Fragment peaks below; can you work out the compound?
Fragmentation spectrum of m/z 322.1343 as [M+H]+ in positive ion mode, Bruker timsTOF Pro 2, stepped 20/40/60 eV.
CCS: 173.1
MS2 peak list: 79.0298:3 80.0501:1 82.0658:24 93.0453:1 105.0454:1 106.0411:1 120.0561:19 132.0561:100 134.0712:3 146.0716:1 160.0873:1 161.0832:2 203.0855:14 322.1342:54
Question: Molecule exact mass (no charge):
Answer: 321.1259
Question: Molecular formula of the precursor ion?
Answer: C14H20N5O2S+
Question: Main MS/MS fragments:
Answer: 132.0561 C7H6N3+; 120.0561 C6H6N3+; 82.0658 C5H8N+
Question: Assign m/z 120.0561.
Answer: C6H6N3+
Question: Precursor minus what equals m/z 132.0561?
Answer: C7H14N2O2S
Question: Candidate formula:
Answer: C14H19N5O2S
Question: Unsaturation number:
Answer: 8
Question: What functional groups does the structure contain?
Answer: tertiary amine, sulfonamide, pyrrolidine, imidazole
Question: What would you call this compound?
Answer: N-cyclopropyl-1-({imidazo[1,2-a]pyrazin-3-yl}methyl)pyrrolidine-3-sulfonamide
Question: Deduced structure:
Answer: c1(CN2CCC(S(=O)(=O)NC3CC3)C2)cnc2cnccn12
